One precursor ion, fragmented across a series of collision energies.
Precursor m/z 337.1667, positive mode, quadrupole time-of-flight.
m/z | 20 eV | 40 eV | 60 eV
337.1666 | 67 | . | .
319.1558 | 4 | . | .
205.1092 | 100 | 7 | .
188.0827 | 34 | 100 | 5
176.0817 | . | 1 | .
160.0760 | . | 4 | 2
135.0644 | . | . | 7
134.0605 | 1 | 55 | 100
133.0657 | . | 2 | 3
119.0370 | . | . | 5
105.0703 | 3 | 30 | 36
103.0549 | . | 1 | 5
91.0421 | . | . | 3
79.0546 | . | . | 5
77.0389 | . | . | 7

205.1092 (C10H13N4O+) is most intense at low collision energy but is overtaken by 134.0605 (C8H8NO+) at high collision energy.
adduct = [M+H]+
fragments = 205.1092 C10H13N4O+; 188.0827 C10H10N3O+; 134.0605 C8H8NO+; 105.0703 C8H9+
formula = C19H20N4O2
name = N-{[5-(4-methoxyphenyl)-1H-1,2,4-triazol-3-yl]methyl}-2-(4-methylphenyl)acetamide
smiles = COc1ccc(-c2nc(CNC(=O)Cc3ccc(C)cc3)n[nH]2)cc1
